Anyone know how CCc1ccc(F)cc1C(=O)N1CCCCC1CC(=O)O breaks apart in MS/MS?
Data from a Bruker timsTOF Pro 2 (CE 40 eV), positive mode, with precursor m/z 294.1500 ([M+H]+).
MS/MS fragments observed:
77.039 <4%>
84.081 <2%>
103.055 <25%>
109.045 <26%>
123.061 <15%>
133.045 <26%>
151.056 <100%>
